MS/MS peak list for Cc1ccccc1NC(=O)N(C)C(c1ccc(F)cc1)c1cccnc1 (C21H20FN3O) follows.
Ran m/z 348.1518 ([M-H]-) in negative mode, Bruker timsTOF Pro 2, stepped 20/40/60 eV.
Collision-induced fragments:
MZ=78.0357|INT=45, MZ=95.0308|INT=17 [C6H4F-], MZ=116.0510|INT=17 [C8H6N-], MZ=117.0470|INT=11, MZ=119.0619|INT=25 [C7H7N2-], MZ=120.0255|INT=6, MZ=132.0458|INT=8 [C8H6NO-], MZ=133.0412|INT=2, MZ=134.0409|INT=10 [C8H5FN-], MZ=136.0569|INT=100 [C8H7FN-], MZ=215.0997|INT=26 [C13H12FN2-], MZ=348.1532|INT=79 [C21H19FN3O-]
